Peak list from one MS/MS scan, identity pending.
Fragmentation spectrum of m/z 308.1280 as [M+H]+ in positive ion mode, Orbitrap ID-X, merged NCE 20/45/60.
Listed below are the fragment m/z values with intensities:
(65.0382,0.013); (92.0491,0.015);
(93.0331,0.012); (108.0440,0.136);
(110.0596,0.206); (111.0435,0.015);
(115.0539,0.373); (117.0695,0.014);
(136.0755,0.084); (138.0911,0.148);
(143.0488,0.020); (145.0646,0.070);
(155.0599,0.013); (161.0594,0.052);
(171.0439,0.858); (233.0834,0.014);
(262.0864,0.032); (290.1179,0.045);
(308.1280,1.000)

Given [M+H]+, one obtains M = 308.1280 - 1.0073 = 307.1207 Da.
How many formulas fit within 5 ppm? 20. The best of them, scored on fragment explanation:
C19H17NO3 -0.4 ppm, 99%
C13H18N5O2P +3.0 ppm, 98%
C16H18FNO4 -4.1 ppm, 99%
C12H14FN7O2 +4.6 ppm, 98%
Rather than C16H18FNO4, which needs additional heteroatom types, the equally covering C19H17NO3 is selected (-0.4 ppm, RDBE 12).
Fragment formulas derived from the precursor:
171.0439 C11H7O2+, loss of C8H11NO
138.0911 C8H12NO+, loss of C11H6O2
115.0539 C9H7+, loss of C10H11NO3
110.0596 C6H8NO+, loss of C13H10O2
108.0440 C6H6NO+, loss of C13H12O2
Structural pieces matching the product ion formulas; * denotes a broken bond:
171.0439 *C(=O)c1cc2ccccc2cc1O
138.0911 *Nc1ccc(OCC)cc1
110.0596 *Nc1ccc(O*)cc1
108.0440 *Nc1ccc(O*)cc1
The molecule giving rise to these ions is CCOc1ccc(NC(=O)c2cc3ccccc3cc2O)cc1 (C19H17NO3).
